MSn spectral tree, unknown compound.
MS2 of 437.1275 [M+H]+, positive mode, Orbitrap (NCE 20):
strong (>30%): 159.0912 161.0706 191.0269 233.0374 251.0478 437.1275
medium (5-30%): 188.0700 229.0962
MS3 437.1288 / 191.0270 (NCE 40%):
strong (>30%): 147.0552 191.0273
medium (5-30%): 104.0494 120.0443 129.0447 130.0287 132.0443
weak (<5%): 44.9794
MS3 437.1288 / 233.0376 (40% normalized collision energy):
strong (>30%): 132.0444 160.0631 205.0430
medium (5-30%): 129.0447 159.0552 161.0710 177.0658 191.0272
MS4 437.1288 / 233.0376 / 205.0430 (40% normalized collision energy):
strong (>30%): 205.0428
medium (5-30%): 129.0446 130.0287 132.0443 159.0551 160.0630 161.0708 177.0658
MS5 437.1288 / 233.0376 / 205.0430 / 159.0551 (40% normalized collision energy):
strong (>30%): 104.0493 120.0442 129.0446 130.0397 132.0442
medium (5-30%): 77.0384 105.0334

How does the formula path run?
C22H21N4O4S+, minus C13H14N2O3 gives C9H7N2OS+
C22H21N4O4S+, minus C11H12N2O2 gives C11H9N2O2S+, minus CO gives C10H9N2OS+, minus CH2S gives C9H7N2O+
- From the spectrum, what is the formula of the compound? C22H20N4O4S
- Any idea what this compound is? rac-(2S)-3-(1H-indol-3-yl)-2-[3-[(4-oxo-3H-quinazolin-2-yl)sulfanyl]propanoylamino]propanoic acid
- What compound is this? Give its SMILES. O=C(CCSc1nc(=O)c2ccccc2[nH]1)NC(Cc1c[nH]c2ccccc12)C(=O)O
